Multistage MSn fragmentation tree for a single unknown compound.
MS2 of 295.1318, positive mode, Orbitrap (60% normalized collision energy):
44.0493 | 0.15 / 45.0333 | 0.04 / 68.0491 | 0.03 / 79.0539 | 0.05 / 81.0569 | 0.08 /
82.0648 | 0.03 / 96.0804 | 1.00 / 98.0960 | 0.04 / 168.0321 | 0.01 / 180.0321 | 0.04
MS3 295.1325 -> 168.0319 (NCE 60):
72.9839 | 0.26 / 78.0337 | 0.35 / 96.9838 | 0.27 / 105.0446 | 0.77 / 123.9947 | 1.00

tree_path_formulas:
C14H20ClN4O+ -(C7H13NO)-> C7H7ClN3+
Adduct: [M+H]+
Formula: C14H19ClN4O
Smiles: COCC1(CNc2nc(C)c(C#N)cc2Cl)CCCN1
